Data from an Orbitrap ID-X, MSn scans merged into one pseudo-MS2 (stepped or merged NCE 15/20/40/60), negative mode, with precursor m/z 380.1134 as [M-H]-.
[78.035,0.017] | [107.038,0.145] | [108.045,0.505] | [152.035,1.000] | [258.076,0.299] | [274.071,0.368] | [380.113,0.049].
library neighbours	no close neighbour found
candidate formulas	C21H19NO6 (-1.5 ppm), C14H24FN3O4S2 (+3.8 ppm), C15H24ClNO8 (+4.3 ppm), C14H16F5N5O2 (-4.6 ppm); 61 CHNOPSFCl formulas within 5 ppm
formula	C21H19NO6
fragments	274.071 C14H12NO5-; 258.076 C14H12NO4-; 152.035 C7H6NO3-; 108.045 C6H6NO-; 107.038 C6H5NO-
name	Lavendustin A
smiles	O=C(O)c1cc(N(Cc2ccccc2O)Cc2cc(O)ccc2O)ccc1O
